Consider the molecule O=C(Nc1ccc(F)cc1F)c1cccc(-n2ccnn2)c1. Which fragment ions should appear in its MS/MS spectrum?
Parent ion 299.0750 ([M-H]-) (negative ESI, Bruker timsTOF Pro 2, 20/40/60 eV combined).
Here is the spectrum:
116.0143 2
136.0208 16
141.0460 9
180.0456 3
211.0440 2
231.0568 8
251.0636 100
279.0694 18
299.0751 8
